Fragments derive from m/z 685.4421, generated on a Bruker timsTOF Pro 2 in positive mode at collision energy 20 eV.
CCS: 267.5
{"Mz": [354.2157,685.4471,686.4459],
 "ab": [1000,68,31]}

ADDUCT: [2M+Na]+
FORMULA: C19H29N3O2
